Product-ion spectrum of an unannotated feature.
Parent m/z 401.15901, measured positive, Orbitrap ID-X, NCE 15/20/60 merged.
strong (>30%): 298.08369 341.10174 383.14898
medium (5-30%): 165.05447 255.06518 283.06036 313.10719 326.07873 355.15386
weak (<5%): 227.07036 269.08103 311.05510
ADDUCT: [M+H]+
NEUTRAL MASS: 400.1522
PRECURSOR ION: C22H25O7+
FRAGMENTS: 383.14898 C22H23O6+; 341.10174 C19H17O6+; 298.08369 C17H14O5+
NEUTRAL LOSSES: H2O (water) to 383.14898
FORMULA: C22H24O7
RDBE: 11
CLASS: Phenylpropanoids and polyketides / Tannins
NP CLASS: Shikimates and Phenylpropanoids > Lignans
GROUPS: ketone; alcohol; methoxy; benzene ring
NAME: Heteroclitin G
SMILES: O1COc2c1cc1c(c2OC)C23C(=O)C(OC)=C(OC)C=C2CC(C)C3(C)C1O
MAIN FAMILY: Schisandraceae
